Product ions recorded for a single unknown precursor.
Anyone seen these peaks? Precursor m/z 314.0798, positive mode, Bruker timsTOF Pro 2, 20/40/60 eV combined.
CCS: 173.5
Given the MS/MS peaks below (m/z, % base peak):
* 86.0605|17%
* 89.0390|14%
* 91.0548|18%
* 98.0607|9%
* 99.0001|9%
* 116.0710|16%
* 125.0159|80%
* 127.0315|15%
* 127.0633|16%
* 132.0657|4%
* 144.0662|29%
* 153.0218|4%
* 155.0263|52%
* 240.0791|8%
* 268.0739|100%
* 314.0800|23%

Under [M+H]+, neutral M equals 314.0798 - 1.0073 = 313.0725 Da.
Mass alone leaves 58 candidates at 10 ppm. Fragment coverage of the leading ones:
C14H16ClNO5 +2.6 ppm, 99%
C10H9F2N7O3 -3.1 ppm, 100%
C13H16NO6P +3.2 ppm, 99%
C11H13FN5O3P -4.7 ppm, 100%
C14H16ClNO5 or C10H9F2N7O3? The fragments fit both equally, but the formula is C14H16ClNO5 (+2.6 ppm, RDBE 7).
Which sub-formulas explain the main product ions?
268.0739 C13H15ClNO3+, loss of formic acid (or H2O + CO) (CH2O2)
155.0263 C8H8ClO+, loss of C6H9NO4
144.0662 C6H10NO3+, loss of C8H7ClO2
125.0159 C7H6Cl+, loss of C7H11NO5; chlorobenzyl
91.0548 C7H7+, loss of C7H10ClNO5
This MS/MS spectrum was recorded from Cc1cc(OCC(=O)N2CCOCC2C(=O)O)ccc1Cl, which has the formula C14H16ClNO5.
